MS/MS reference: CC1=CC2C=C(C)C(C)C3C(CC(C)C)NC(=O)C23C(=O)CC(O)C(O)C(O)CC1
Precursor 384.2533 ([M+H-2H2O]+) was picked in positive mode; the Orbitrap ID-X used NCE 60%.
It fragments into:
Major | 166.0864, 138.0912, 96.0441 [C5H6NO+]
Moderate | 165.0544, 105.0698, 81.0697 [C6H9+], 45.0334
